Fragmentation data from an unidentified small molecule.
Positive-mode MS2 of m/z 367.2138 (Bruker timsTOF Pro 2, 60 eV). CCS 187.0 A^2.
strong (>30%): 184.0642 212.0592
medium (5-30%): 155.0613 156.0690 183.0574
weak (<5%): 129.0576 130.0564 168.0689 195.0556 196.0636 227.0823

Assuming [M+H]+, subtracting the adduct gives 367.2138 - 1.0073 = 366.2065 Da for the neutral.
Against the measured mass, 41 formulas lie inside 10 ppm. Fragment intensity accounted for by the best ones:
C21H26N4O2 +2.6 ppm, 95%
C16H27ClN8 +4.9 ppm, 52%
C14H23FN10O +6.8 ppm, 54%
C14H31FN6S2 +8.1 ppm, 44%
Peak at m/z 212.0592: consistent with C12H8N2O2+ from C21H26N4O2, impossible for C14H23FN10O.
The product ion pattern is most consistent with C21H26N4O2 (mass error +2.6 ppm, RDBE 11).
Fragment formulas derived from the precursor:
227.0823 C13H11N2O2+, loss of C8H16N2
212.0592 C12H8N2O2+, loss of C9H19N2
184.0642 C11H8N2O+, loss of C10H19N2O
183.0574 C11H7N2O+, loss of C10H20N2O
156.0690 C10H8N2+, loss of C11H19N2O2
155.0613 C10H7N2+, loss of C11H20N2O2
Matched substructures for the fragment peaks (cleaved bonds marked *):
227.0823 *C(=O)c1cccnc1Nc1ccccc1OC
212.0592 *Oc1ccccc1Nc1ncccc1C(*)=O
184.0642 *Oc1ccccc1Nc1ncccc1*
183.0574 *Oc1ccccc1Nc1ncccc1*
Result: 3-(4-cyclopropyl-1,4-diazepane-1-carbonyl)-N-(2-methoxyphenyl)pyridin-2-amine | C21H26N4O2 | COc1ccccc1Nc1ncccc1C(=O)N1CCCN(C2CC2)CC1
